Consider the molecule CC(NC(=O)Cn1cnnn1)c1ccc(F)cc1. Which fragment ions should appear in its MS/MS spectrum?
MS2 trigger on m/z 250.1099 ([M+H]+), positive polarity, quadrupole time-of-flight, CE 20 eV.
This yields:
short [below 5%] | 100.0502,121.0433 [C8H6F+]
medium [5-30%] | 103.0555
tall [above 30% of base peak] | 123.0608 [C8H8F+]
Collision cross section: 163.4
